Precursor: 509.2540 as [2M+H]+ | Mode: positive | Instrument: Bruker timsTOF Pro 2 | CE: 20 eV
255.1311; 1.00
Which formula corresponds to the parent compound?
C13H16F2N2O
